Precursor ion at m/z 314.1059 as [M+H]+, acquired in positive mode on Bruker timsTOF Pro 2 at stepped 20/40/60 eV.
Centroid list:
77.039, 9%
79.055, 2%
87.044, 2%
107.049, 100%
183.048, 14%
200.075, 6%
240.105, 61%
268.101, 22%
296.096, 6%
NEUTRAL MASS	313.0984
PRECURSOR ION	C14H20NO5S+
FRAGMENTS	268.101 C13H18NO3S+; 240.105 C12H18NO2S+; 183.048 C9H11O2S+
FORMULA	C14H19NO5S
RDBE	6
SMILES	CCS(=O)(=O)c1ccc(CNC(=O)C(C)(C)C(=O)O)cc1
